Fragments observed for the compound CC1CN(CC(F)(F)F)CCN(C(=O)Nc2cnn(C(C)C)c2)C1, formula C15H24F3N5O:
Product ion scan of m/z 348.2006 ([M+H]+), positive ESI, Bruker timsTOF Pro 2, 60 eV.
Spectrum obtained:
Weak (<5%): m/z 112.0372 [C3H5F3N+], 106.0468 [C4H6F2N+], 181.0596 [C6H8F3N2O+], 140.0683 [C5H9F3N+]
Medium (5-30%): m/z 126.0529 [C4H7F3N+], 82.0403 [C3H4N3+]
Strong (>30%): m/z 110.0350 [C4H4N3O+]
CCS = 179.4
